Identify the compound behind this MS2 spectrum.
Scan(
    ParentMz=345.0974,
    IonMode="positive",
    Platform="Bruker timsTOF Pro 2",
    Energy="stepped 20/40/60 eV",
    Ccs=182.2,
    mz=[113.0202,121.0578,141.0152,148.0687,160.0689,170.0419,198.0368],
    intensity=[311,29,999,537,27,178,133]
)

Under [M+H]+, neutral M equals 345.0974 - 1.0073 = 344.0901 Da.
Note: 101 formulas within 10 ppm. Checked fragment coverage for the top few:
C11H16N6O5S -0.5 ppm, 100%
C14H12F4N4O2 +1.4 ppm, 100%
C17H14F2N4S -1.7 ppm, 100%
C11H13F5N4O3 -1.9 ppm, 100%
Peak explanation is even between C14H12F4N4O2 and C11H16N6O5S. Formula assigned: C14H12F4N4O2 (+1.4 ppm, RDBE 9).
My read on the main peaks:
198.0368 C9H6F2NO2+, loss of C5H7F2N3
148.0687 C5H8F2N3+, loss of C9H5F2NO2
141.0152 C7H3F2O+, loss of C7H10F2N4O
113.0202 C6H3F2+, loss of C8H10F2N4O2
Everything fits O=C(CNC(=O)c1ccc(F)c(F)c1)Nc1cnn(CC(F)F)c1, a C14H12F4N4O2 molecule.
